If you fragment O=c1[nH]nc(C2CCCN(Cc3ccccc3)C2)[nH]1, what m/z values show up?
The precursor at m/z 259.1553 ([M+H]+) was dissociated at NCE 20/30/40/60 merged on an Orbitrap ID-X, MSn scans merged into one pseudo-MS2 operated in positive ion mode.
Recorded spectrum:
strong (>30%): 65.0385 91.0540 259.1553
medium (5-30%): 51.0229 63.0228 167.0926
weak (<5%): 41.0386 230.1289
